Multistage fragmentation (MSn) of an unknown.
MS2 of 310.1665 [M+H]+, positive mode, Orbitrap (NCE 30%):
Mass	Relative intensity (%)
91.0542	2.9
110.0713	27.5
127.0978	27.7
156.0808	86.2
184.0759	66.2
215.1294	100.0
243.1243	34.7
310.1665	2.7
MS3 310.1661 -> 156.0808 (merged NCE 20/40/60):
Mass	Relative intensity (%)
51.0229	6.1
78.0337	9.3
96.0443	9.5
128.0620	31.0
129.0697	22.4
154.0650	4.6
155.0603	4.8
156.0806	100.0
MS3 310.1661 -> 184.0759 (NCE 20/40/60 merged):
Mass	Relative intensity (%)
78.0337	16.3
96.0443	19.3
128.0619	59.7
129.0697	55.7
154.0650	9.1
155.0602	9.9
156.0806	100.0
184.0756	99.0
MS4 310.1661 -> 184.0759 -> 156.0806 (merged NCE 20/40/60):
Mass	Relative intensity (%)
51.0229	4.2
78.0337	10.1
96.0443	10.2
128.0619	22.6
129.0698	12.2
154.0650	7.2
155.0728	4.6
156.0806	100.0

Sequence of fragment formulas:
C17H20N5O+ -(C6H10N4O)-> C11H10N+
C17H20N5O+ -(C5H10N4)-> C12H10NO+ -(CO)-> C11H10N+
FORMULA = C17H19N5O
NAME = N-[2-(1-methyl-1H-1,2,4-triazol-3-yl)ethyl]-2-phenyl-2-(1H-pyrrol-1-yl)acetamide
SMILES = Cn1cnc(CCNC(=O)C(c2ccccc2)n2cccc2)n1
